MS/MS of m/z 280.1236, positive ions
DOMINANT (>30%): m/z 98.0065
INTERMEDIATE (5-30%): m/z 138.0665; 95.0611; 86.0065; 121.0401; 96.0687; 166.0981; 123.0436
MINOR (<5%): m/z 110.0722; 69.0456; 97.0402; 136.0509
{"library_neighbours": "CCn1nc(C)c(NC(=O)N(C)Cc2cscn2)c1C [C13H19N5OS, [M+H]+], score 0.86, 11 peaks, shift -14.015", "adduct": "[M+H]+", "neutral_mass": "279.1154", "formula": "C12H17N5OS", "fragments": "138.0665 C6H8N3O+; 98.0065 C4H4NS+; 95.0611 C5H7N2+", "smiles": "s1ccnc1CNC(=O)Nc1c(C)nn(CC)c1C", "instrument": "Bruker timsTOF Pro 2", "collision_energy": "60 eV"}
